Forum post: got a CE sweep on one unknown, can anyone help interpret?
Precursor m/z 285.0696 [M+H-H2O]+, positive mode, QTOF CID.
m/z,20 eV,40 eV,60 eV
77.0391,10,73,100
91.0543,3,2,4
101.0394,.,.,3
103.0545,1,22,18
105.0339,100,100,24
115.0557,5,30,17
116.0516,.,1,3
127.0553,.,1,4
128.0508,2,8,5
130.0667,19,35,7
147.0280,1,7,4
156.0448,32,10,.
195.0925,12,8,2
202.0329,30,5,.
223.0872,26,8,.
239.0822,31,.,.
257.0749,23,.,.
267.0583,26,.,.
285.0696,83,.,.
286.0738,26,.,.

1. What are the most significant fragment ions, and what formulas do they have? 267.0583 C15H11N2OS+; 257.0749 C14H13N2OS+; 202.0329 C11H8NOS+; 156.0448 C10H6NO+; 130.0667 C9H8N+; 77.0391 C6H5+
2. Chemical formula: C15H14N2O3S
3. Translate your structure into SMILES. Cc1cc(CS(=O)Cc2cc(-c3ccccc3)on2)no1
